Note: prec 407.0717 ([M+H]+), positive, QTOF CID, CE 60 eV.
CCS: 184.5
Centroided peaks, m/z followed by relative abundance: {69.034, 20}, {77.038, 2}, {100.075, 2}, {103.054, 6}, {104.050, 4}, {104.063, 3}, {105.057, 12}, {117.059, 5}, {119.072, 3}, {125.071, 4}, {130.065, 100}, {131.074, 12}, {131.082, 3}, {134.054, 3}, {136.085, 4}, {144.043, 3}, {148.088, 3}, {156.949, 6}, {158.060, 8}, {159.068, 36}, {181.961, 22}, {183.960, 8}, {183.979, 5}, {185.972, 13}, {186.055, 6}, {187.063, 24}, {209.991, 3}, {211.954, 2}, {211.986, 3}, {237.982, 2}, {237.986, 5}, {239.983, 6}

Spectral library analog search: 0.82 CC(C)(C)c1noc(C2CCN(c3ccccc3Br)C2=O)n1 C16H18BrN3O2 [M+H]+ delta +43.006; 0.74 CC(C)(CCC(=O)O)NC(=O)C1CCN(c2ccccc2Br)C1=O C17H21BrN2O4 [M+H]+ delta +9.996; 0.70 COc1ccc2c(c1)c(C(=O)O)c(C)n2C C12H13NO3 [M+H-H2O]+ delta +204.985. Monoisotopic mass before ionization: 406.0641. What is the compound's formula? C17H19BrN4O3. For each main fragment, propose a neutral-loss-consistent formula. 187.063 C9H7N4O+, 181.961 C7H5BrN+, 159.068 C8H7N4+, 158.060 C10H8NO+, 131.074 C9H9N+, 130.065 C9H8N+, 105.057 C7H7N+, 69.034 C4H5O+. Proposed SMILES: CC(=O)NC(C)(C)c1noc(C2CCN(c3ccccc3Br)C2=O)n1.
